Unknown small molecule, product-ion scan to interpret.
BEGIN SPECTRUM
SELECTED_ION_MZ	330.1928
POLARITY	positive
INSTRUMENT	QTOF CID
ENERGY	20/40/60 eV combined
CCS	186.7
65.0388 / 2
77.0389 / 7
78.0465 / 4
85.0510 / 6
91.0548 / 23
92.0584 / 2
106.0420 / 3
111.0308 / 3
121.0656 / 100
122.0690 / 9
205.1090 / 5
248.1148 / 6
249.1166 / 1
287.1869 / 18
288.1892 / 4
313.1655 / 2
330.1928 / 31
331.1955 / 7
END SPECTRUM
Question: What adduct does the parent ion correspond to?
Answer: [M+H]+
Question: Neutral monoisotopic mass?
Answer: 329.1852
Question: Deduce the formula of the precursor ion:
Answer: C17H24N5O2+
Question: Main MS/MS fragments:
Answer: 248.1148 C11H14N5O2+, 205.1090 C10H13N4O+, 121.0656 C8H9O+, 91.0548 C7H7+, 85.0510 C2H5N4+, 78.0465 C6H6+, 77.0389 C6H5+
Question: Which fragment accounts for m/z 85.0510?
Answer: C2H5N4+
Question: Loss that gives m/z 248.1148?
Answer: C6H10
Question: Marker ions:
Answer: 91.0548 = benzyl/tropylium; 77.0389 = phenyl
Question: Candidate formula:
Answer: C17H23N5O2
Question: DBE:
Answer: 9
Question: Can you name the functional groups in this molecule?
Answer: methoxy; urea; benzene ring
Question: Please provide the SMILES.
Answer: COc1cccc(CNC(=O)Nc2ncn(C3CCCCC3)n2)c1
